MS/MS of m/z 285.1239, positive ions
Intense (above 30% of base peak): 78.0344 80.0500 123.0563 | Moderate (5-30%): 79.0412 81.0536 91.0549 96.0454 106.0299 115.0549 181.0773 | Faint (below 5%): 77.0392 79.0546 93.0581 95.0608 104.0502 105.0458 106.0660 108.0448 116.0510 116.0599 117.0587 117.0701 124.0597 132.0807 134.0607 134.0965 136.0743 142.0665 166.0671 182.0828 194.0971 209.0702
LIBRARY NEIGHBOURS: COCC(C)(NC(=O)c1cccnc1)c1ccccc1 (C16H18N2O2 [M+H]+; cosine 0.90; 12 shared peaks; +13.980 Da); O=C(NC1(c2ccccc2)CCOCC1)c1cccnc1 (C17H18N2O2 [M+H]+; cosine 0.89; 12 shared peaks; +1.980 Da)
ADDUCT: [M+H]+
CANDIDATE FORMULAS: C9H16N8OS (-0.5 ppm), C9H22ClN4O2P (-0.9 ppm), C16H16N2O3 (+1.9 ppm), C8H20N4O5S (+4.2 ppm), C7H21N6O2PS (-6.4 ppm); 32 CHNOPSFCl formulas within 10 ppm
FORMULA: C16H16N2O3
FRAGMENTS: 123.0563 C6H7N2O+, 80.0500 C5H6N+, 78.0344 C5H4N+
RDBE: 10
NAME: 2-phenyl-2-[(pyridin-3-yl)formamido]butanoic acid
SMILES: CCC(NC(=O)c1cccnc1)(C(=O)O)c1ccccc1
INSTRUMENT: Bruker timsTOF Pro 2
COLLISION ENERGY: 60 eV
CCS: 173.0
